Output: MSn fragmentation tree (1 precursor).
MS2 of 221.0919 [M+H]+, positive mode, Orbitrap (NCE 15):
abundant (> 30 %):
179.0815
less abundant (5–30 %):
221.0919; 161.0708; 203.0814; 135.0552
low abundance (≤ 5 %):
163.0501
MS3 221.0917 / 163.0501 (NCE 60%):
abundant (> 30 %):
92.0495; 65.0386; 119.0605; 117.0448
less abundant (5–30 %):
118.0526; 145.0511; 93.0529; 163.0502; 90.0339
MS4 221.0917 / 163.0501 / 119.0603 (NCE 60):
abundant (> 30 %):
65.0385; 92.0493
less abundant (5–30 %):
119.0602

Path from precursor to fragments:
C11H13N2O3+, minus C3H6O gives C8H7N2O2+, minus CO2 gives C7H7N2+
1. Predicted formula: C11H12N2O3
2. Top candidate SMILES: CC1CC(=O)Nc2cc(C(=O)O)ccc2N1
